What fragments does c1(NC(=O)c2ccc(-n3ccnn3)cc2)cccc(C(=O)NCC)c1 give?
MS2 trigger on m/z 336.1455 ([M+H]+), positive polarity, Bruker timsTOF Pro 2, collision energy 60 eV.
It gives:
Dominant (above 30% of base peak): 89.039, 104.026, 116.050, 144.045 | Intermediate (5-30%): 75.024, 76.031, 167.074
Ion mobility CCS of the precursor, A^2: 179.7
